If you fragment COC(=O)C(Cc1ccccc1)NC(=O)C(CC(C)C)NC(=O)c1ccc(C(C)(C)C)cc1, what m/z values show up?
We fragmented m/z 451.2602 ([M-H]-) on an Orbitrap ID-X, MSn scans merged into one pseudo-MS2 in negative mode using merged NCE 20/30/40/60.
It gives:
strong (>30%): 41.998 116.050 176.107 289.191 375.242
medium (5-30%): 174.055 242.117 451.258
